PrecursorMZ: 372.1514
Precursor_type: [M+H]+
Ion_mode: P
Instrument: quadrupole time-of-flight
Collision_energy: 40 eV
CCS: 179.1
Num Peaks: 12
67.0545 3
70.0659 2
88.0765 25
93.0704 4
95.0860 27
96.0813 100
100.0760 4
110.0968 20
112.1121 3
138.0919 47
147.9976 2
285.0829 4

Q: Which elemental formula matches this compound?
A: C17H26ClN3O2S
Q: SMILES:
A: CCC1(N2CCOCC2)CCN(C(=O)Nc2c(C)csc2Cl)CC1
